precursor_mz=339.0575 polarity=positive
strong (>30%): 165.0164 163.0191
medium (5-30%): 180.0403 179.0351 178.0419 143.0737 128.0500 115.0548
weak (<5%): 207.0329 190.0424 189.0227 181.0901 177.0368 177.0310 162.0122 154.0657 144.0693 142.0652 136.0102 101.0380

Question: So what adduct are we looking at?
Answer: [M+H]+
Question: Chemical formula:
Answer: C15H15ClN2O3S
Question: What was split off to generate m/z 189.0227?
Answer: C5H10O3S
Question: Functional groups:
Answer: amide, sulfone, benzene ring, pyridine, aryl chloride
Question: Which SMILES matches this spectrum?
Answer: CC1(C)C(NC(=O)c2ccnc3cc(Cl)ccc23)CS1(=O)=O
Question: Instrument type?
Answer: Bruker timsTOF Pro 2
Question: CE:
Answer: 60 eV
Question: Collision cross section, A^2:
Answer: 180.6
